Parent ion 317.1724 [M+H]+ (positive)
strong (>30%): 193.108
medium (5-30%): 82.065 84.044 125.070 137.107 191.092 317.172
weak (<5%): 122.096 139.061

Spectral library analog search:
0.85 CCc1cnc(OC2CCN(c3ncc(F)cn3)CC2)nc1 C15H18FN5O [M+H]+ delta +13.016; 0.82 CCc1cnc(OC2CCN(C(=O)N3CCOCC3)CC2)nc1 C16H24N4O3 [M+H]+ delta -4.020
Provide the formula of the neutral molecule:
C15H20N6O2
Proposed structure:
CCc1cnc(OC2CCN(C(=O)c3cn(C)nn3)CC2)nc1
Which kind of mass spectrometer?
Orbitrap ID-X
Energy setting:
15% (normalized)
